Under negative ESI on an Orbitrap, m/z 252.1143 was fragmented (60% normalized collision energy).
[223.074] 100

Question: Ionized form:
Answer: [M-H]-
Question: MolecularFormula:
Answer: C15H15N3O
Question: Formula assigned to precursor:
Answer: C15H14N3O-
Question: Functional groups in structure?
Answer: aniline nitrogen, benzene ring, pyridine
Question: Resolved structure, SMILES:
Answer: CCOc1ccc2nc3cc(N)ccc3c(N)c2c1
Question: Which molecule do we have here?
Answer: Ethacridine
